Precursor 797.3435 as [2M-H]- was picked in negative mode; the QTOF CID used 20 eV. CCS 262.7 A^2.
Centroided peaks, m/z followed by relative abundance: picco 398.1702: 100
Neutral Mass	399.1770
Formula	C19H24F3N3O3
Fragments	398.1702 C19H23F3N3O3-
